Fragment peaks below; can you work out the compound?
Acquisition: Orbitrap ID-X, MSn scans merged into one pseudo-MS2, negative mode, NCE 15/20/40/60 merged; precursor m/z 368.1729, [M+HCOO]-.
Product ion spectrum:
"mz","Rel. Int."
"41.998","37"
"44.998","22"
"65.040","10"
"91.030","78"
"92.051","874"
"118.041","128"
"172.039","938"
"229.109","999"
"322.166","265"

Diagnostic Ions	41.998 = cyanate
Formula	C18H21N5O
Groups	urea; benzene ring; pyridine
Smiles	CC(C)CC(NC(=O)Nc1ccccc1)c1nnc2ccccn12
